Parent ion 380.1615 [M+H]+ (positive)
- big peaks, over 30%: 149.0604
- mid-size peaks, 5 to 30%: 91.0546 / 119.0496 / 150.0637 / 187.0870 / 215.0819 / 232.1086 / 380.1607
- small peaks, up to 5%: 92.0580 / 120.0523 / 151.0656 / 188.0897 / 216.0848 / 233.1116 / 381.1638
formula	C21H21N3O4
smiles	CC(NC(=O)CCCc1nc2ccccc2c(=O)[nH]1)c1ccc2c(c1)OCO2
name	N-[1-(1,3-dioxaindan-5-yl)ethyl]-4-(4-oxo-3,4-dihydroquinazolin-2-yl)butanamide
instrument	Bruker timsTOF Pro 2
collision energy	20/40/60 eV combined
ccs	187.0
